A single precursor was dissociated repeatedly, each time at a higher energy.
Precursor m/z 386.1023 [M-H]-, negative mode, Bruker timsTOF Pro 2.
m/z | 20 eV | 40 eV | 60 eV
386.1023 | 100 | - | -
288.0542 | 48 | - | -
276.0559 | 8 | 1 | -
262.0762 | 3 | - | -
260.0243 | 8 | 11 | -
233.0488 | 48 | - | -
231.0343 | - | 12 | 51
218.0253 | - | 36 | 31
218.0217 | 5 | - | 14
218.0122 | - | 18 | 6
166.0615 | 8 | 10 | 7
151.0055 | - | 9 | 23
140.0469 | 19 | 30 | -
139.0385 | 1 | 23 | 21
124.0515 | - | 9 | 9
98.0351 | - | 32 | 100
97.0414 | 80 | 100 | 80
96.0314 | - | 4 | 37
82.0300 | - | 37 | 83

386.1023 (C18H17ClN5O3-) is most intense at low collision energy but is overtaken by 98.0351 (C3H4N3O-) at high collision energy.
Which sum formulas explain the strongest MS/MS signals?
288.0542 C14H11ClN3O2-, 260.0243 C12H7ClN3O2-, 233.0488 C12H10ClN2O-, 231.0343 C12H8ClN2O-, 218.0122 C10H5ClN3O-, 166.0615 C7H8N3O2-, 151.0055 C7H4ClN2-, 140.0469 C5H6N3O2-
Q: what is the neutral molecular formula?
C18H18ClN5O3
Exam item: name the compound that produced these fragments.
3-[3-(4-chlorophenyl)-1,2,4-oxadiazol-5-yl]-N-(5-methyl-1,2-oxazol-3-yl)piperidine-1-carboxamide
Candidate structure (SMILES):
Cc1cc(NC(=O)N2CCCC(c3nc(-c4ccc(Cl)cc4)no3)C2)no1
